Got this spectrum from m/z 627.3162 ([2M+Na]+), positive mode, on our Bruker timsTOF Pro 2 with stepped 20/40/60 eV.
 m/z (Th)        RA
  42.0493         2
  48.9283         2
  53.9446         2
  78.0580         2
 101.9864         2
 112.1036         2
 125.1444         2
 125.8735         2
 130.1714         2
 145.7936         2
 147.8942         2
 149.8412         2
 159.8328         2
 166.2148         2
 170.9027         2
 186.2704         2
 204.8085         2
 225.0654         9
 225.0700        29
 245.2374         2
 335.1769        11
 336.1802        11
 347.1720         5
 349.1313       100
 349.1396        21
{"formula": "C17H22N2O3", "smiles": "c1(C2CCC2)ccc(C(=O)N2CCOC(C(=O)NC)C2)cc1"}
